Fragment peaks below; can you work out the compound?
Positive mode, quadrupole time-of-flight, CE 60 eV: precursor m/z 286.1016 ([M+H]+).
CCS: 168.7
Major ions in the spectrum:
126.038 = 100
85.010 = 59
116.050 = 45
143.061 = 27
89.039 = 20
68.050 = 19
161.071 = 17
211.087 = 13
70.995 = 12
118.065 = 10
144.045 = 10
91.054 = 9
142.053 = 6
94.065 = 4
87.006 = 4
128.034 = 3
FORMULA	C15H15N3OS
SMILES	Cc1nc(C)c(Cn2cnc3c(C)cccc3c2=O)s1
NAME	3-[(2,4-dimethyl-1,3-thiazol-5-yl)methyl]-8-methyl-3,4-dihydroquinazolin-4-one
